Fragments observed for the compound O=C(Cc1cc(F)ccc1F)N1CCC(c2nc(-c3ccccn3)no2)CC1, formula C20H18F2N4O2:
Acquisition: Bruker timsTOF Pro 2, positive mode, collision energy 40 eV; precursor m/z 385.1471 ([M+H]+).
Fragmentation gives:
m/e	Abund
82.0656	5
84.0813	22
94.0654	4
105.0455	5
112.0765	35
120.0564	50
127.0362	60
132.0565	2
198.1033	5
214.1211	4
231.1245	100
238.1043	3
367.1369	3
385.1474	19
